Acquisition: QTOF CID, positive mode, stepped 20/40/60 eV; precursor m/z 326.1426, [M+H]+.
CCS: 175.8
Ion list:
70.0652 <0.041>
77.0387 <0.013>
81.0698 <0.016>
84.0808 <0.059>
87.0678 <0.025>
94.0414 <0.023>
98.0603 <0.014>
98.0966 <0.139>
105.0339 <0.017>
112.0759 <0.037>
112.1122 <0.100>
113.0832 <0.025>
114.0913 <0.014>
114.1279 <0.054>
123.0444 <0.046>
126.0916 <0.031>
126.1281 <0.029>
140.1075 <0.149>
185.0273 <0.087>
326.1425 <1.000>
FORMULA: C16H23NO4S
SMILES: CS(=O)(=O)c1cccc(OCC(=O)N2CCCCCCC2)c1
